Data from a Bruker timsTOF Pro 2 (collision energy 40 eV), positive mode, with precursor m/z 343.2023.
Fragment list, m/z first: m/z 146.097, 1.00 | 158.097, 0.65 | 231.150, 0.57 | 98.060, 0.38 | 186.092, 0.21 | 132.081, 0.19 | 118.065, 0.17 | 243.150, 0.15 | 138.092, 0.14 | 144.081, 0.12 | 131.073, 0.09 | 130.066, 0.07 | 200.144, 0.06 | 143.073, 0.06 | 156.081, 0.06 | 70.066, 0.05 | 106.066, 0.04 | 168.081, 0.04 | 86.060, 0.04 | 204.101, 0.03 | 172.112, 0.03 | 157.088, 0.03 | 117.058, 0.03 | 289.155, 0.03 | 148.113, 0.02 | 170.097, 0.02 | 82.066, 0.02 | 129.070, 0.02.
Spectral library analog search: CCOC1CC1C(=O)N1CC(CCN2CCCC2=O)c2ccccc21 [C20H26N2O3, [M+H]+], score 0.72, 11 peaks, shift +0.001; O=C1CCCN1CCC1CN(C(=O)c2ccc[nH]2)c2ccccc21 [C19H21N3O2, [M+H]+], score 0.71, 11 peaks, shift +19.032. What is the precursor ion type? [M+H]+. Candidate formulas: C13H26N8OS (0.0 ppm), C17H27FN2O4 (-1.4 ppm), C20H26N2O3 (+2.0 ppm), C17H33ClF2S (-2.7 ppm), C12H30N4O5S (+3.9 ppm); 40 CHNOPSFCl formulas within 10 ppm. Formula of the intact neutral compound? C20H26N2O3. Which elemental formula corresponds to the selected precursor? C20H27N2O3+. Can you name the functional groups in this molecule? amide, lactam, benzene ring. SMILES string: O=C1CCCN1CCC1CN(C(=O)COCC2CC2)c2ccccc21.
